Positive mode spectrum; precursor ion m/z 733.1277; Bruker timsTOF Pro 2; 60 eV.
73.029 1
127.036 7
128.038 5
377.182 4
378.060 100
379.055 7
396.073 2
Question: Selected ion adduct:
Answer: [2M+Na]+
Question: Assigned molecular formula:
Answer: C16H15F2NO4S
Question: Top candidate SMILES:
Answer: CN(Cc1ccc(F)c(F)c1)S(=O)(=O)c1ccc2c(c1)OCCO2
